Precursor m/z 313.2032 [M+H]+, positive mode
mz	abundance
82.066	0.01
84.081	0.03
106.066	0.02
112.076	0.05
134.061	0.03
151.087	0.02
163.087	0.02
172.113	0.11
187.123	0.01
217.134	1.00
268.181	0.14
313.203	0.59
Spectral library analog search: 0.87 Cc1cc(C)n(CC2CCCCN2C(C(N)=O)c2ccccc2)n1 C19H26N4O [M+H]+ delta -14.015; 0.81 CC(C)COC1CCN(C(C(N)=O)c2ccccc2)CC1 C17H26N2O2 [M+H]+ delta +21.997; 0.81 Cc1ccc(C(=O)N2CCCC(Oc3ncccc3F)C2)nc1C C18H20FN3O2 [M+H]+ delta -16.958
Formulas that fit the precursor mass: C18H24N4O (+2.9 ppm), C17H29ClN2O (-2.9 ppm), C15H28N4OS (-7.9 ppm), C15H30F2O2S (+7.9 ppm); 19 CHNOPSFCl formulas within 10 ppm
Which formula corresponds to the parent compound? C18H24N4O
MS2 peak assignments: 268.181 C17H22N3+, 217.134 C13H17N2O+, 172.113 C12H14N+, 134.061 C8H8NO+, 112.076 C6H10NO+
Determine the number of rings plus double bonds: 9
Best-matching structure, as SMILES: Cc1cc(C)n(CC2CCCN2C(C(N)=O)c2ccccc2)n1
Which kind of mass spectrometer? Bruker timsTOF Pro 2
Energy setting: 20 eV
Collision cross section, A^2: 170.8
